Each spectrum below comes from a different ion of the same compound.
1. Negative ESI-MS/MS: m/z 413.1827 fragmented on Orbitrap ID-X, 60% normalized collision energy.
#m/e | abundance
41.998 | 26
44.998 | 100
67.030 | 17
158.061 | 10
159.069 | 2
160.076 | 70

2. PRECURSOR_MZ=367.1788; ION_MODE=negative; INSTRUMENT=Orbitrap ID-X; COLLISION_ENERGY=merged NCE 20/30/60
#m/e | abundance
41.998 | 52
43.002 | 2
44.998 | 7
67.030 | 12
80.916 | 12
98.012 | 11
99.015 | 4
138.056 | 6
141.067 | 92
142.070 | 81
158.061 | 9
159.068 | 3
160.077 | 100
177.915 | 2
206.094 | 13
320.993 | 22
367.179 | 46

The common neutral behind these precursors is 368.1845 from 413.1827 as [M+HCOO]-, 368.1861 from 367.1788 as [M-H]-.
1. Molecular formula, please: C20H24N4O3
2. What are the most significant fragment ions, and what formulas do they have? from the [M+HCOO]- precursor, 160.076 C10H10NO-; 158.061 C10H8NO-; 67.030 C3H3N2-; 41.998 CNO-
3. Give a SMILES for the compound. O=C1CCc2cc(CC(=O)NC3CC(Cn4cccn4)CC3O)ccc2N1
